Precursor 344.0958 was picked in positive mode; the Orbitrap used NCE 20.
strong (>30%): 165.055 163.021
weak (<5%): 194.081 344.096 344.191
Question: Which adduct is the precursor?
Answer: [M+H]+
Question: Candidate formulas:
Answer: C8H13ClF3N9O (+0.5 ppm), C10H19ClFN5O3S (+1.2 ppm), C18H17NO4S (+2.0 ppm); 39 CHNOPSFCl formulas within 5 ppm
Question: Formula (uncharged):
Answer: C18H17NO4S
Question: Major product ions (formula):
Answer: 194.081 C10H12NO3+; 165.055 C9H9O3+; 163.021 C9H7OS+
Question: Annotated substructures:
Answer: amide, methoxy, benzene ring, furan, thiophene
Question: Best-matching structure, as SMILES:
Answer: COc1cccc(C(=O)NCc2cc(-c3ccoc3)cs2)c1OC
